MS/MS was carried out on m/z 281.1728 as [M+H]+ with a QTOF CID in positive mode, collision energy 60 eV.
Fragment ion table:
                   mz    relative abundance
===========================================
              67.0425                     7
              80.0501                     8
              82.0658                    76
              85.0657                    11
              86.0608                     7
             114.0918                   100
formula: C12H20N6O2
rdbe: 6
smiles: COCC1(C(N)=O)CCCN1Cc1nnnn1C1CC1
